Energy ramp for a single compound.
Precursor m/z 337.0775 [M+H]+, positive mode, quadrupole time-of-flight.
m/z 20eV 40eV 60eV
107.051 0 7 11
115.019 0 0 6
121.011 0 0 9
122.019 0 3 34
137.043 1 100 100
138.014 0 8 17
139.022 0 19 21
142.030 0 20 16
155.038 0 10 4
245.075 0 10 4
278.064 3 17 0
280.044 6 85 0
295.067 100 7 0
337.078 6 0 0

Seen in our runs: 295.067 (C14H16ClN2OS+) tops the low-energy scan, 137.043 (C8H9S+) tops the high-energy scan.
Q: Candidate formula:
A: C16H17ClN2O2S
Q: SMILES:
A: CC(=O)Nc1cc(NCc2ccc(S(C)=O)cc2)ccc1Cl
